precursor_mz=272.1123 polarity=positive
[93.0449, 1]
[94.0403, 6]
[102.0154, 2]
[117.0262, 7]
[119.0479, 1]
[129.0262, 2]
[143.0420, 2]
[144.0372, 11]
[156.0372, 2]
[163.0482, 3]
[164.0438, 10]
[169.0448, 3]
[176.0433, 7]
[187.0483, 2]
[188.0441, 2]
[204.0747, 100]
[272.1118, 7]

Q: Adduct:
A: [M+H]+
Q: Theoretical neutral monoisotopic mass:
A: 271.1045
Q: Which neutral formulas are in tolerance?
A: C7H18ClN5O4 (+1.1 ppm), C11H12F3N5 (+2.0 ppm), C12H17NO6 (-2.1 ppm), C8H19ClFN5S (+6.1 ppm); 19 CHNOPSFCl formulas within 10 ppm
Q: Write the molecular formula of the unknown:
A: C11H12F3N5
Q: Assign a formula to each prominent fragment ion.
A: 204.0747 C8H9F3N3+, 176.0433 C6H5F3N3+, 164.0438 C5H5F3N3+, 144.0372 C5H4F2N3+, 94.0403 C4H4N3+
Q: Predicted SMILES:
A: CC(Cn1cccn1)Nc1nccc(C(F)(F)F)n1
Q: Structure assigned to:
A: N-[1-(1H-pyrazol-1-yl)propan-2-yl]-4-(trifluoromethyl)pyrimidin-2-amine
Q: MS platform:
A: Bruker timsTOF Pro 2
Q: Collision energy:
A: stepped 20/40/60 eV
Q: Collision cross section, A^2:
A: 149.4
